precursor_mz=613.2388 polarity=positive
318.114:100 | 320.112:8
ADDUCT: [2M+Na]+
FORMULA: C15H21NO3S
PRECURSOR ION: C30H42N2NaO6S2+
INSTRUMENT: Bruker timsTOF Pro 2
COLLISION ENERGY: 40 eV
CCS: 251.4
